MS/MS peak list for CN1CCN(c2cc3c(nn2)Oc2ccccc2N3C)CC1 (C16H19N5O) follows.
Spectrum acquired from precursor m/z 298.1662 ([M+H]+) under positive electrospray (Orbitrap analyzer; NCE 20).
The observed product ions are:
298.1674,100.0
241.1091,28.6
84.0807,5.0
267.1248,3.2
193.1450,2.5
268.1209,2.2
